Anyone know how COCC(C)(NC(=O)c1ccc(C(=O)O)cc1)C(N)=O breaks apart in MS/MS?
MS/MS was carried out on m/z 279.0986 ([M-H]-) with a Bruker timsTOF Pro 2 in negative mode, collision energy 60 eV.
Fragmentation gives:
> 30 %	76.031 [C6H4-]; 102.034 [C7H4N-]; 119.037; 119.050; 121.030 [C7H5O2-]; 131.039 [C8H5NO-]; 172.064
5–30 %	77.039 [C6H5-]; 84.046 [C4H6NO-]; 113.037 [C4H5N2O2-]; 117.046; 118.030 [C7H4NO-]; 120.047 [C7H6NO-]; 128.053; 170.047; 171.056 [C10H7N2O-]
CCS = 175.2
